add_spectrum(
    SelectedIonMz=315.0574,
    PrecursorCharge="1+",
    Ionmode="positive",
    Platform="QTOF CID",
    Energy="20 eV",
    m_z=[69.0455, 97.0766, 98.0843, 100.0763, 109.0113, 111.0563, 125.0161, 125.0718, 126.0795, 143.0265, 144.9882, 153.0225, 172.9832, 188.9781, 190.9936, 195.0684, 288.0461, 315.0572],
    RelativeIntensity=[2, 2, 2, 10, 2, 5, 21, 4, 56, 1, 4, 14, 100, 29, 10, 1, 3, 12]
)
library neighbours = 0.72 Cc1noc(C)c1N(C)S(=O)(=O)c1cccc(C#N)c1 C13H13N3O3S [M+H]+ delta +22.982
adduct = [M+H]+
formula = C13H15ClN2O3S
precursor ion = C13H16ClN2O3S+
fragments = 188.9781 C7H6ClO2S+; 172.9832 C7H6ClOS+; 126.0795 C6H10N2O+
rdbe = 7
groups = sulfonamide, benzene ring, aryl chloride
smiles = CCc1onc(C)c1NS(=O)(=O)c1cc(C)ccc1Cl
